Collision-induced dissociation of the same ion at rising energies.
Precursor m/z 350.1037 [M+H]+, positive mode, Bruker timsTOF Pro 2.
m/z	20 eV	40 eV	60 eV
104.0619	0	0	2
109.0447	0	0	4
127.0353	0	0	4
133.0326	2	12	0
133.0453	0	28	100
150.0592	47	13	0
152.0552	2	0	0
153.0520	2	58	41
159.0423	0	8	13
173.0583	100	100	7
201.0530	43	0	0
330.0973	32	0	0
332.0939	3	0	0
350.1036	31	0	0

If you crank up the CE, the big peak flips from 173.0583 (C9H8F3+) to 133.0453 (C9H6F+).
Question: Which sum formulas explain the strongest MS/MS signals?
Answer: 330.0973 C15H18F2NO3S+, 201.0530 C10H8F3O+, 173.0583 C9H8F3+, 159.0423 C8H6F3+, 150.0592 C5H12NO2S+, 133.0453 C9H6F+, 133.0326 C5H9O2S+
Question: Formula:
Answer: C15H18F3NO3S
Question: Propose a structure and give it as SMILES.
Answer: O=C(CCc1cccc(C(F)(F)F)c1)NC1CCS(=O)(=O)CC1
Question: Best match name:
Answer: N-(1,1-dioxo-1lambda6-thian-4-yl)-3-[3-(trifluoromethyl)phenyl]propanamide
